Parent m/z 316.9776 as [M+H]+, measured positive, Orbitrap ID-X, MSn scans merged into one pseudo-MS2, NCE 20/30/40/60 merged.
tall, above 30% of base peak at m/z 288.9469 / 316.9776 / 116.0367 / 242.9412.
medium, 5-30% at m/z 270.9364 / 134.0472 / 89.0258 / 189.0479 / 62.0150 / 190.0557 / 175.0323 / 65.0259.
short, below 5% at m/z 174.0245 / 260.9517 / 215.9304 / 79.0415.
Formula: C10H9IN2O2
Groups: ester, pyridine, imidazole
Smiles: CCOC(=O)c1cccn2c(I)cnc12
Name: ethyl 3-iodoimidazo[1,2-a]pyridine-8-carboxylate
